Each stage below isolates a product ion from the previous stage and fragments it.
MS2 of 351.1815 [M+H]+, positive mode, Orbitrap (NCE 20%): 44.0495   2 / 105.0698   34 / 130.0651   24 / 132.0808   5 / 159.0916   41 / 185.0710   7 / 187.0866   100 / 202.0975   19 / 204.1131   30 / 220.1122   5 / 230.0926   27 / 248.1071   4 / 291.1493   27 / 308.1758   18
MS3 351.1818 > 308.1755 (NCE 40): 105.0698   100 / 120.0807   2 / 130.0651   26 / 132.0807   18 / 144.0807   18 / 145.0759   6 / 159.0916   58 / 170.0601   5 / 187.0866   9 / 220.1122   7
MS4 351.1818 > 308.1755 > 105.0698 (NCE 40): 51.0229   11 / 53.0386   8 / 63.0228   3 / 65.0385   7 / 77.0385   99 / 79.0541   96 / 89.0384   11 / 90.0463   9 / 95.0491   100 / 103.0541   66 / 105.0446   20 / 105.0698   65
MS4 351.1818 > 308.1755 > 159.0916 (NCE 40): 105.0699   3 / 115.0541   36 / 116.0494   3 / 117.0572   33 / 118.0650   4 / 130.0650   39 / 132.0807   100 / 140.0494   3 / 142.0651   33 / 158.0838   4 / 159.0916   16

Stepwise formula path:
C20H23N4O2+ -(CHNO)-> C19H22N3O+ -(C11H13N3O)-> C8H9+
C20H23N4O2+ -(CHNO)-> C19H22N3O+ -(C9H11NO)-> C10H11N2+
1. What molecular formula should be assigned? C20H22N4O2
2. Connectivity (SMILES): CC(NC(=O)C(Cc1c[nH]c2ccccc12)NC(N)=O)c1ccccc1
